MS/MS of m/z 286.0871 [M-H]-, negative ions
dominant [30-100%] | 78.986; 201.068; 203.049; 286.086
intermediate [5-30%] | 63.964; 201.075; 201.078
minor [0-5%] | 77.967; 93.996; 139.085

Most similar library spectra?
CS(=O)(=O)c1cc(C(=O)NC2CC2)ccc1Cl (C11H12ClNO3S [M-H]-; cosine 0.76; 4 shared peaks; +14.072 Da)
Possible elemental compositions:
C11H17N3O4S (+1.4 ppm), C16H14FNO3 (-4.9 ppm), C8H15F2N3O6 (+5.2 ppm), C9H14FN7OS (-7.2 ppm), C8H19Cl2N5O2 (+9.7 ppm); 40 CHNOPSFCl formulas within 10 ppm
Which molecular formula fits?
C11H17N3O4S
Formula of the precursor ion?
C11H16N3O4S-
Fragment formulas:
203.049 C7H11N2O3S-; 78.986 CH3O2S-; 77.967 NO2S-; 63.964 O2S-
Sum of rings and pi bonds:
5
Propose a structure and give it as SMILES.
Cc1cc(C(=O)NC2CCCN(S(C)(=O)=O)C2)on1
MS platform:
Bruker timsTOF Pro 2
CE:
20/40/60 eV combined
Collision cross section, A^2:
165.0
